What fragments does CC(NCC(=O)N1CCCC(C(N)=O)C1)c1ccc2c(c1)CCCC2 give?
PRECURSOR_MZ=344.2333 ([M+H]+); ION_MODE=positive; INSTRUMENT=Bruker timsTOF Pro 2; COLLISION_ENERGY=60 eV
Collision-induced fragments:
INTENSE [> 30 %]: m/z 117.071	159.118
MODERATE [5–30 %]: m/z 84.081	91.055	112.076	115.055	129.071	130.078	131.086
FAINT [≤ 5 %]: m/z 100.076	129.103	152.072
